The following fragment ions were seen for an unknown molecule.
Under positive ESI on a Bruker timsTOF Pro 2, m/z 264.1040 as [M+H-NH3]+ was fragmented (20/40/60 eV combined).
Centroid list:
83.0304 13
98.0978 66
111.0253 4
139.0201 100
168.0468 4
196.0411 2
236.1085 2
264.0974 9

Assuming [M+H-NH3]+, subtracting the adduct gives 264.1040 + 16.0193 = 280.1233 Da for the neutral.
Elemental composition C14H17FN2O3 (+3.4 ppm, RDBE 7), picked from 25 formulas within 10 ppm.
Assigned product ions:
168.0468 C8H7FNO2+, loss of C6H8O
139.0201 C7H4FO2+, loss of C7H11NO
111.0253 C6H4FO+, loss of C8H11NO2
98.0978 C6H12N+, loss of C8H3FO3
83.0304 C5H4F+, loss of C9H11NO3
In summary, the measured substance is NC(=O)CN(C(=O)c1c(O)cccc1F)C1CCCC1, of composition C14H17FN2O3.
